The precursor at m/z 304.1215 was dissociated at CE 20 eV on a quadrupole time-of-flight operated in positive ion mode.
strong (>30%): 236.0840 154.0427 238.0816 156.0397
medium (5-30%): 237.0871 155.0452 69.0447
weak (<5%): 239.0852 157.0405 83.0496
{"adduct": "[M+H]+", "formula": "C16H18ClN3O", "groups": "amide, benzene ring, imidazole, aryl chloride", "smiles": "c1(Cl)ccc(C(CNC(=O)CCC=C)n2ccnc2)cc1"}
